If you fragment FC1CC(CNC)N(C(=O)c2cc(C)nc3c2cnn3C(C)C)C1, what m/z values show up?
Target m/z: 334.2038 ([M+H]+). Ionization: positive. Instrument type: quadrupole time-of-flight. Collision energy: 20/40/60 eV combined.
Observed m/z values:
Ion m/z|intensity
77.039|4
80.051|3
82.065|6
102.072|18
105.045|8
106.065|4
132.056|52
134.072|23
160.051|13
174.103|64
191.093|10
202.098|31
233.140|5
261.115|16
303.162|96
334.205|100
